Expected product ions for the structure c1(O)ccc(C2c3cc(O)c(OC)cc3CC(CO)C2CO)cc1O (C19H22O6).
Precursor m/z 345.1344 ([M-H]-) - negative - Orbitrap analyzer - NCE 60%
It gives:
101.0241 : 3, 109.0292 : 17 C6H5O2-, 159.0448 : 9 C10H7O2-, 161.0605 : 2 C10H9O2-, 173.0604 : 3 C11H9O2-, 189.0551 : 3 C11H9O3-, 191.0711 : 3 C11H11O3-, 213.0550 : 5 C13H9O3-, 224.0470 : 5 C14H8O3-, 225.0548 : 6 C14H9O3-, 240.0417 : 4 C14H8O4-, 241.0496 : 100 C14H9O4-, 251.0700 : 4 C16H11O3-, 255.0649 : 4 C15H11O4-, 267.0650 : 3 C16H11O4-, 269.0806 : 6 C16H13O4-, 281.0805 : 3 C17H13O4-, 283.0960 : 3 C17H15O4-, 299.0908 : 11 C17H15O5-, 329.1013 : 5 C18H17O6-
